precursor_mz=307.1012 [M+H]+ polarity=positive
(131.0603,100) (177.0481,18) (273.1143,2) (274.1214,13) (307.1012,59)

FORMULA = C17H14N4S
FRAGMENTS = 177.0481 C9H9N2S+; 131.0603 C8H7N2+
GROUPS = thioether; benzene ring; imidazole; pyrimidine
SMILES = Cc1nc(SCc2nc3ccccc3[nH]2)c2ccccc2n1
INSTRUMENT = Orbitrap ID-X
COLLISION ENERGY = NCE 20%
